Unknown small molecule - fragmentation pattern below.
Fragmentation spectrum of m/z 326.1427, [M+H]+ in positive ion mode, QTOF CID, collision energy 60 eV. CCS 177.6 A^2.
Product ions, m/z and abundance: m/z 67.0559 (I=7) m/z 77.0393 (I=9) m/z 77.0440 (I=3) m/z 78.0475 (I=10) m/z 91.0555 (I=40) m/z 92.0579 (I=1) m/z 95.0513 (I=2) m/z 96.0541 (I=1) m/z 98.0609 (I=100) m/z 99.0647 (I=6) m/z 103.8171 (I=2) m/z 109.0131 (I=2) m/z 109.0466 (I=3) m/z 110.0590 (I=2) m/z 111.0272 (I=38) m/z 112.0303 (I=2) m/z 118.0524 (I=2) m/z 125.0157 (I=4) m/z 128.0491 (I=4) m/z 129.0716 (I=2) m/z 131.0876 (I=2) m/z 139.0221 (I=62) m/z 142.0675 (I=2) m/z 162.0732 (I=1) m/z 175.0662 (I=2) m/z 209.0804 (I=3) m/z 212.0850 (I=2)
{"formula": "C16H23NO4S", "groups": "amide, benzene ring, morpholine", "smiles": "Cc1ccc(S(=O)(=O)CCC(=O)N2CCOCC2(C)C)cc1"}
